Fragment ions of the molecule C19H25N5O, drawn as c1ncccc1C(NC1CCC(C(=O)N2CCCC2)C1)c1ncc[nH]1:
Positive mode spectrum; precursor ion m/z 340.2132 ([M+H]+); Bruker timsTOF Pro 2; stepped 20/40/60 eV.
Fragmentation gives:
strong (>30%): 183.150 [C10H19N2O+]
medium (5-30%): 272.176 [C16H22N3O+] 158.072 [C9H8N3+] 72.081 [C4H10N+] 201.103 [C12H13N2O+] 112.076 [C6H10NO+] 166.123 [C10H16NO+] 98.061 [C5H8NO+] 107.061 [C6H7N2+]
weak (<5%): 173.108 [C11H13N2+] 131.061 [C8H7N2+] 117.045 [C7H5N2+]
CCS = 185.3
